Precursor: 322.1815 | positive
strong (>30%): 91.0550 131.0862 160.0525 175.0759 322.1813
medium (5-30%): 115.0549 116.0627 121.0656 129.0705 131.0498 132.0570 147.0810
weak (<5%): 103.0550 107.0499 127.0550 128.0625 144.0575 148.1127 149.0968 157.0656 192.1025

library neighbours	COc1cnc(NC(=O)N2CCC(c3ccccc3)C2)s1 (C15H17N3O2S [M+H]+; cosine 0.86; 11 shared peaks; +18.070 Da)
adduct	[M+H]+
neutral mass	321.1729
candidate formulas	C21H23NO2 (+4.2 ppm), C13H24F5NO2 (+4.7 ppm), C10H23N7O5 (-5.7 ppm), C16H21F2N5 (-7.1 ppm), C16H23F4NO (+8.2 ppm); 22 CHNOPSFCl formulas within 10 ppm
formula	C21H23NO2
fragments	175.0759 C11H11O2+, 131.0862 C10H11+, 91.0550 C7H7+
smiles	COc1ccccc1C1CC1C(=O)NCC1CCc2ccccc21
name	rac-(1R,2R)-N-[(2,3-dihydro-1H-inden-1-yl)methyl]-2-(2-methoxyphenyl)cyclopropane-1-carboxamide
instrument	Bruker timsTOF Pro 2
collision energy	stepped 20/40/60 eV
